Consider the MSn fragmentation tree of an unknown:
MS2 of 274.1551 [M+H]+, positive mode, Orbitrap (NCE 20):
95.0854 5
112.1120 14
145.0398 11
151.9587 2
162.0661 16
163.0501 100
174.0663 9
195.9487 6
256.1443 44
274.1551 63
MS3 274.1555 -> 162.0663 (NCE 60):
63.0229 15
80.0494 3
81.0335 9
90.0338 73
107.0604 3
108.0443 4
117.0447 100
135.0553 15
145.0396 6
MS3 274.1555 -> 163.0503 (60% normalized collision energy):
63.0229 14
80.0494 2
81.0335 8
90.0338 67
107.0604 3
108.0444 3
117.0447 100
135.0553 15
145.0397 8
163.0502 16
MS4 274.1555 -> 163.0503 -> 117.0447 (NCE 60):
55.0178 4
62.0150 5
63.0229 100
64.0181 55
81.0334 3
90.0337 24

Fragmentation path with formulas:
C15H20N3O2+ -(C7H12O)-> C8H8N3O+
State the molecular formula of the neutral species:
C15H19N3O2
Suggested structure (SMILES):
C(NC(=O)c1cc2cccnc2[nH]1)C(O)C1CCCC1
